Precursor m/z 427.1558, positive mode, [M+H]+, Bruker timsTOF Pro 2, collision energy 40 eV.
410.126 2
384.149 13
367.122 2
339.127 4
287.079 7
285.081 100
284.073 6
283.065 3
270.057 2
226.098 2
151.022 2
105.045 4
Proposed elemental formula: C20H22N6O3S. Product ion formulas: 384.149 C19H22N5O2S+; 339.127 C18H19N4OS+; 285.081 C14H13N4OS+. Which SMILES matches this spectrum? N(C(N)=O)C(=O)C(Sc1nnc(-c2ccncc2)n1-c1ccc(OC)cc1)C(C)C.
